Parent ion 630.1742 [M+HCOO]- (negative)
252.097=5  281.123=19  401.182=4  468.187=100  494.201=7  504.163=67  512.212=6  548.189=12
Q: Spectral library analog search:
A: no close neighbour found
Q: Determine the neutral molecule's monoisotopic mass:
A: 585.1757
Q: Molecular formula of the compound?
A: C25H33Cl2N5O7
Q: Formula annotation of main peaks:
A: 548.189 C25H31ClN5O7-
Q: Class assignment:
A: Hybrid peptides
Q: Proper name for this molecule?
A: Astin A
Q: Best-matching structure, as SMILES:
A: CCC1NC(=O)C2C(Cl)C(Cl)CN2C(=O)C(C(C)O)NC(=O)CC(c2ccccc2)NC(=O)C(CO)NC1=O
Q: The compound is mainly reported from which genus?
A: Aster
Q: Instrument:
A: Orbitrap ID-X
Q: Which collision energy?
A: NCE 15%
